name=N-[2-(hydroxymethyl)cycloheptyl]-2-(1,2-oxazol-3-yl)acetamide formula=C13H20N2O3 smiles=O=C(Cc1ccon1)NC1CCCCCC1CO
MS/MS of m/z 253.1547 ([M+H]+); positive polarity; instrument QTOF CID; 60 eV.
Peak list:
Low abundance | 77.036,77.038
Less abundant | 65.039 [C5H5+],68.013 [C3H2NO+],79.054 [C6H7+],81.070 [C6H9+],91.055 [C7H7+],110.024 [C5H4NO2+]
Abundant | 67.054 [C5H7+],82.029 [C4H4NO+]
CCS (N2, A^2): 155.7
